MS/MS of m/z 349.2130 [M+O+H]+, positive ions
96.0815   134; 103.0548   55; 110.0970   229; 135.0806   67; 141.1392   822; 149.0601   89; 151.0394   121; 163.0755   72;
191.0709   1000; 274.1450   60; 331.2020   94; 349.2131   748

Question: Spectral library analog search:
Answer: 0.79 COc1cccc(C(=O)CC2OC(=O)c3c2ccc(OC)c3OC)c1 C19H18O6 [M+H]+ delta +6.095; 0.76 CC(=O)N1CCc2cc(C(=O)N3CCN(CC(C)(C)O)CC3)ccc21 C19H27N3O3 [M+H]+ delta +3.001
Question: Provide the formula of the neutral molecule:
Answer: C19H28N2O3
Question: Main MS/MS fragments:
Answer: 191.0709 C11H11O3+; 151.0394 C8H7O3+; 141.1392 C8H17N2+; 110.0970 C7H12N+; 96.0815 C6H10N+
Question: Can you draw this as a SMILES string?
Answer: CC(C)N1CCC(N(C)C(=O)c2ccc(OC3CC3)cc2OC)C1
Question: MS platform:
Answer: Bruker timsTOF Pro 2
Question: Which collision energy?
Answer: 20/40 eV combined
Question: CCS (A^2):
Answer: 191.7
